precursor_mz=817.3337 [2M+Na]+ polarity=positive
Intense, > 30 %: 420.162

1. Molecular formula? C18H22F3N5O2
2. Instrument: Bruker timsTOF Pro 2
3. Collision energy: 20/40/60 eV combined
4. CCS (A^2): 282.4
